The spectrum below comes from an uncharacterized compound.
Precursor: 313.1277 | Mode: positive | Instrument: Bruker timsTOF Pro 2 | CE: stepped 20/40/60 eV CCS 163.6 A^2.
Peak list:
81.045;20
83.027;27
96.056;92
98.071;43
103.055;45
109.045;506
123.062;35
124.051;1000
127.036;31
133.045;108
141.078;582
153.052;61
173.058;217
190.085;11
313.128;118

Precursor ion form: [M+H]+. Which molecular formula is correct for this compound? C14H15F3N4O. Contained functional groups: urea, benzene ring, pyrazole, trifluoromethyl. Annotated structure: Cn1ccc(NC(=O)NC(C)(c2ccccc2)C(F)(F)F)n1.
